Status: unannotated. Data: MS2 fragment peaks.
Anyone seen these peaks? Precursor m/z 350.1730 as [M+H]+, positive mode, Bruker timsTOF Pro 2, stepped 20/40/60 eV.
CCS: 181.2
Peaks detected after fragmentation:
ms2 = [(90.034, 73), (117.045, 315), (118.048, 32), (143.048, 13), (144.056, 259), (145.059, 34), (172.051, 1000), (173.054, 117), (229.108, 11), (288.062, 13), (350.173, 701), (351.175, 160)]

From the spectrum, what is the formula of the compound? C18H19N7O
Annotation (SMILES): n1(-c2ccc(C(=O)N3CCCN(c4cccnn4)CC3)cn2)cccn1
Proposed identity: 1-[6-(1H-pyrazol-1-yl)pyridine-3-carbonyl]-4-(pyridazin-3-yl)-1,4-diazepane
